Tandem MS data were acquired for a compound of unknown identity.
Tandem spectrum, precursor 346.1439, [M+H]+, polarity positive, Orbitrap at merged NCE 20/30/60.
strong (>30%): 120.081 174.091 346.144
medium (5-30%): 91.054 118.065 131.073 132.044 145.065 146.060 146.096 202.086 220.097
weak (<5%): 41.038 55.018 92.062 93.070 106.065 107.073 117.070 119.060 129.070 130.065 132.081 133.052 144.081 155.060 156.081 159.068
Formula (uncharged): C22H19NO3
Any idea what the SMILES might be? Cc1ccc(N2CC(C(=O)Oc3cccc4ccccc34)CC2=O)cc1
